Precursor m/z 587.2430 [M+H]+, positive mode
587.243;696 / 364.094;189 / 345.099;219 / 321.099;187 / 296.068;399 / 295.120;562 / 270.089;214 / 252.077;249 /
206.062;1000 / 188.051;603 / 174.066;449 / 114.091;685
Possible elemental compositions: C27H36F6O7 (-1.4 ppm), C18H42N4O15S (-1.7 ppm), C31H31FN6O5 (+2.9 ppm); 302 CHNOPSFCl formulas within 5 ppm. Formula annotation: C31H31FN6O5. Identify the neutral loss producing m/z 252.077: C17H22FN3O3. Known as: Tyrosine kinase inhibitor. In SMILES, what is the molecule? O=C(NCCN1CCOCC1)c1cc2c(Oc3ccc(NC(=O)C4(C(=O)Nc5ccc(F)cc5)CC4)cc3)ccnc2[nH]1. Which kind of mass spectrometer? Orbitrap ID-X. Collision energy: merged NCE 15/20/60.
